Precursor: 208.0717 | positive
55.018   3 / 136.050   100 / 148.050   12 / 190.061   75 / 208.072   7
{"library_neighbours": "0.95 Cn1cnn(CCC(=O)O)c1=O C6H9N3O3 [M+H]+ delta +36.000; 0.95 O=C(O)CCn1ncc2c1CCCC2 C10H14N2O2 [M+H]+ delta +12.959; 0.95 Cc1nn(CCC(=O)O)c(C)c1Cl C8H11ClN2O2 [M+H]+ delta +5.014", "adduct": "[M+H]+", "candidate_formulas": "C9H9N3O3 (+0.2 ppm), C7H11F2N3S (+1.2 ppm)", "formula": "C9H9N3O3", "fragments": "190.061 C9H8N3O2+; 148.050 C7H6N3O+; 136.050 C6H6N3O+", "smiles": "O=C(O)CCn1nc2ccccn2c1=O", "instrument": "Orbitrap ID-X", "collision_energy": "NCE 20"}
